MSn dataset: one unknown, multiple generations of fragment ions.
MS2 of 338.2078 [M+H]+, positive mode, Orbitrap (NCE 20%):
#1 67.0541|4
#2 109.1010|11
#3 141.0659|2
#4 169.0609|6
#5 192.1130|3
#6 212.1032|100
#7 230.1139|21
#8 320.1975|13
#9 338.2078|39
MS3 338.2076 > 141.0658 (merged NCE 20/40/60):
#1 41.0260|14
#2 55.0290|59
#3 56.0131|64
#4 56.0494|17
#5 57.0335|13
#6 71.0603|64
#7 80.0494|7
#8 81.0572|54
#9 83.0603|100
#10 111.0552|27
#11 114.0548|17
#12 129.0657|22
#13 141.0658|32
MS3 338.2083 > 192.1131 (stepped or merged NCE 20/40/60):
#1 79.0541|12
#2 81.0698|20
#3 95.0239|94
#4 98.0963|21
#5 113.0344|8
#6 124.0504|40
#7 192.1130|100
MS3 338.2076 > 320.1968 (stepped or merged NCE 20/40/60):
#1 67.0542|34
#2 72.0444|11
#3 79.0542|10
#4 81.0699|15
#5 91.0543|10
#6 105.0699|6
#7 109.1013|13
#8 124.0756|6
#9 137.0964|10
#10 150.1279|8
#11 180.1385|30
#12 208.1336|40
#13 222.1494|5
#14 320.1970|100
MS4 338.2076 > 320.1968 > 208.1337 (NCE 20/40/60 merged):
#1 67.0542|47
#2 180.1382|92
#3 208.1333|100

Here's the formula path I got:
C17H28N3O4+ -(C11H19NO2)-> C6H9N2O2+
C17H28N3O4+ -(C7H14O3)-> C10H14N3O+
C17H28N3O4+ -(H2O)-> C17H26N3O3+ -(C5H8N2O)-> C12H18NO2+
FORMULA: C17H27N3O4
SMILES: C1CCCCC2(C1)CN(C(=O)COCc1nc(CC)no1)CCO2
